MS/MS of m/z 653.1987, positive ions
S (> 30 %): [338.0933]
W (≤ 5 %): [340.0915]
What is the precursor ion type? [2M+Na]+
Elemental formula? C16H17N3O2S
Peak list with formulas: 338.0933 C16H17N3NaO2S+
Instrument: Bruker timsTOF Pro 2
Which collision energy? 20 eV
CCS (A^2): 246.4
